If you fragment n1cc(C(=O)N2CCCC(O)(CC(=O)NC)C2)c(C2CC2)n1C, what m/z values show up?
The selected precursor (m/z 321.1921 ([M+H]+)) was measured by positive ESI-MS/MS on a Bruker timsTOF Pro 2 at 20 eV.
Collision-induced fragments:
MAJOR | 149.072 [C8H9N2O+] 155.118 [C8H15N2O+]
MODERATE | 321.192 [C16H25N4O3+] 121.076 [C7H9N2+] 96.081 [C6H10N+]
MINOR | 303.181 [C16H23N4O2+] 199.108 [C9H15N2O3+] 82.065 [C5H8N+] 123.092 [C7H11N2+]
CCS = 173.2
